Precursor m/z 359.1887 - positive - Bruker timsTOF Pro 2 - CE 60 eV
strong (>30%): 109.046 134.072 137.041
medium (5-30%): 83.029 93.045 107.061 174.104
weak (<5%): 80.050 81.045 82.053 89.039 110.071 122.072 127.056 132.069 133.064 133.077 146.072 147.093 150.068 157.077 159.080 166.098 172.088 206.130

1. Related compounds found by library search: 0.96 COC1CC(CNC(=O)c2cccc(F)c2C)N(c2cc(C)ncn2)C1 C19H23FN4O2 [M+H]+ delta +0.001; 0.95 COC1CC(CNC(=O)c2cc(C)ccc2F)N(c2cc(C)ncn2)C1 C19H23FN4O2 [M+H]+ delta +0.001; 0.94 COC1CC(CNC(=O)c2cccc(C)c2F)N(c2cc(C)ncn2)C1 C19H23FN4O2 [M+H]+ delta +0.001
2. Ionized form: [M+H]+
3. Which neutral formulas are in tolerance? C18H28ClFN2O2 (-2.5 ppm), C19H23FN4O2 (+2.6 ppm), C22H22N4O (+5.8 ppm), C16H24F6N2 (-8.2 ppm); 59 CHNOPSFCl formulas within 10 ppm
4. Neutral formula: C19H23FN4O2
5. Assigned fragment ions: 137.041 C8H6FO+; 109.046 C7H6F+; 93.045 C5H5N2+
6. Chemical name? 4-fluoro-N-{[(2S,4S)-4-methoxy-1-(6-methylpyrimidin-4-yl)pyrrolidin-2-yl]methyl}-3-methylbenzamide
7. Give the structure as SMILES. COC1CC(CNC(=O)c2ccc(F)c(C)c2)N(c2cc(C)ncn2)C1
